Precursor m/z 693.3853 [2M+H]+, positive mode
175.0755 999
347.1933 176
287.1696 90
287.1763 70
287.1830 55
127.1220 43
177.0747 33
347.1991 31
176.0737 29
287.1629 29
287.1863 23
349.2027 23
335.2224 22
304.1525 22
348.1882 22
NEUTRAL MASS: 346.1893
FORMULA: C19H26N2O4
SMILES: CC(CC(=O)O)N1CCN(C(=O)c2cccc3c2OCC3(C)C)CC1
INSTRUMENT: Bruker timsTOF Pro 2
COLLISION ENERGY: 60 eV
CCS: 262.6
